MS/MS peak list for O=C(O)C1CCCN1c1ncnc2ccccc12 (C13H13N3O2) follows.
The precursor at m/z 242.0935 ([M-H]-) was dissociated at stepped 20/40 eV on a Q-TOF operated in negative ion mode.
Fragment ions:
Medium (5–30 %)	129.0468 143.0620 170.0708 242.0965
Strong (> 30 %)	198.1029
